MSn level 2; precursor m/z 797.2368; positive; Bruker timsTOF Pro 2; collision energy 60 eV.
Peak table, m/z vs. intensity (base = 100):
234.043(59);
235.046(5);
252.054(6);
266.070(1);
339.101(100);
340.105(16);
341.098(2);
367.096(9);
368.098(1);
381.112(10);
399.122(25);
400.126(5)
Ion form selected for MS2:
[2M+H]+
Which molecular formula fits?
C20H19ClN4O3
Which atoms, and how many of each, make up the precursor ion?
C40H39Cl2N8O6+
Assign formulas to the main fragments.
399.122 C20H20ClN4O3+; 234.043 C11H9ClN3O+
Unsaturation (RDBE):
13
Can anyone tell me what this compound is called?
methyl 2-{3-[1-(2-chlorophenyl)-5-ethyl-1H-1,2,4-triazole-3-amido]phenyl}acetate
Suggested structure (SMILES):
CCc1nc(C(=O)Nc2cccc(CC(=O)OC)c2)nn1-c1ccccc1Cl
